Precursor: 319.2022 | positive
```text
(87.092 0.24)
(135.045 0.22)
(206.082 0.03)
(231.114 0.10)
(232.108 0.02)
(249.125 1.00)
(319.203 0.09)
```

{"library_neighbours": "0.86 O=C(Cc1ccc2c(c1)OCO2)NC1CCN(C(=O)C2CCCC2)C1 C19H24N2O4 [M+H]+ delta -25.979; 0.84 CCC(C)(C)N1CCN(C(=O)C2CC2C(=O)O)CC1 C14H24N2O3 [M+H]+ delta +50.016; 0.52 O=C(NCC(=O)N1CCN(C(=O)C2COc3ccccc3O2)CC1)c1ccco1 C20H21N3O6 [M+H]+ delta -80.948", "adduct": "[M+H]+", "candidate_formulas": "C18H26N2O3 (+1.8 ppm), C8H24F2N8O3 (+3.1 ppm), C13H27ClN6O (+4.5 ppm), C12H27N6O2P (+5.1 ppm), C11H23FN8O2 (+6.7 ppm); 17 CHNOPSFCl formulas within 10 ppm", "formula": "C18H26N2O3", "groups": "carboxylic acid; amide; tertiary amine; benzene ring; piperazine", "smiles": "C1CN(C(C)(C)CC)CCN1C(=O)Cc1cccc(C(=O)O)c1", "name": "3-{2-[4-(2-methylbutan-2-yl)piperazin-1-yl]-2-oxoethyl}benzoic acid", "instrument": "Bruker timsTOF Pro 2", "collision_energy": "20/40/60 eV combined", "ccs": "173.9"}
